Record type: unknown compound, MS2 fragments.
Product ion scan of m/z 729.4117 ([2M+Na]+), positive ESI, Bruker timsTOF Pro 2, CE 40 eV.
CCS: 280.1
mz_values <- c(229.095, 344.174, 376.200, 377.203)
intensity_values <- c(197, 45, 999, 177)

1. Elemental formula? C21H27N3O2
2. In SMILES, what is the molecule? C1Cc2ccccc2CCN1Cc1cccnc1NC(=O)CC(C)OC
3. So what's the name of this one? 3-methoxy-N-{3-[(2,3,4,5-tetrahydro-1H-3-benzazepin-3-yl)methyl]pyridin-2-yl}butanamide
